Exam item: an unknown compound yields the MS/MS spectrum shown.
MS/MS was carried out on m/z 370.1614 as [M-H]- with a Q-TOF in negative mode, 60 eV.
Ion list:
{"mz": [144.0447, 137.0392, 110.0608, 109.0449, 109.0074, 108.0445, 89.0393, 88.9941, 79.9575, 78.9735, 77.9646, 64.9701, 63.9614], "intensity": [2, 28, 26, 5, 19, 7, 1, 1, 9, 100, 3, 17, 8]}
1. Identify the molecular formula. C17H26FN3O3S
2. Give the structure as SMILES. CCN(C)S(=O)(=O)N1CCC(C(=O)NCc2ccc(C)c(F)c2)CC1
3. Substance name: 1-[ethyl(methyl)sulfamoyl]-N-[(3-fluoro-4-methylphenyl)methyl]piperidine-4-carboxamide
